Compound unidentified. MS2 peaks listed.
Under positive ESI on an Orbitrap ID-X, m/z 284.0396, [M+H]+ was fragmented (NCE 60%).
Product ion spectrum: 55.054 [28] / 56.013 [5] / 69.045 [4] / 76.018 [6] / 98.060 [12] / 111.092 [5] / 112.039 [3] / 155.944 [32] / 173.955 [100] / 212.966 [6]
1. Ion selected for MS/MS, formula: C11H15BrN3O+
2. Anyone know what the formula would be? C11H14BrN3O
3. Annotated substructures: urea, pyridine, pyrrolidine, aryl bromide
4. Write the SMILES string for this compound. CN(C(=O)N1CCCC1)c1ccc(Br)cn1
5. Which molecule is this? N-(5-bromopyridin-2-yl)-N-methylpyrrolidine-1-carboxamide
